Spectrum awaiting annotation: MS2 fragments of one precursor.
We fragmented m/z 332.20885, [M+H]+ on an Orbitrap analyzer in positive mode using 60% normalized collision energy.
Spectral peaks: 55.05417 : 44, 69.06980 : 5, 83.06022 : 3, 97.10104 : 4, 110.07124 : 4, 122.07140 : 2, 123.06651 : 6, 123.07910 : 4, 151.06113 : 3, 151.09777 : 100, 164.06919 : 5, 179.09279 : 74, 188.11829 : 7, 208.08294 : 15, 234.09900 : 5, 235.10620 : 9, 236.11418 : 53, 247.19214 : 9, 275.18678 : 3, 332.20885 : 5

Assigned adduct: [M+H]+. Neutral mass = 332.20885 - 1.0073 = 331.2016 Da.
Neutral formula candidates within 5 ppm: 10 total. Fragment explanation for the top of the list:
C14H26FN5O3 -1.2 ppm, 49%
C17H25N5O2 +2.3 ppm, 100%
C17H33NOS2 +3.7 ppm, 62%
C12H26ClN9 +4.8 ppm, 93%
Preferred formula C17H25N5O2 -- +2.3 ppm, RDBE 8, strongest fragment support.
Product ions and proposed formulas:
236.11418 C10H14N5O2+, loss of C7H12
208.08294 C8H10N5O2+, loss of C9H16
179.09279 C8H11N4O+, loss of C9H15NO
151.09777 C7H11N4+, loss of C10H15NO2
55.05417 C4H7+, loss of C13H19N5O2
The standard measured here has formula C17H25N5O2 and structure CC1CCC(N2CCCn3c2nc2c3c(=O)n(C)c(=O)n2C)CC1.
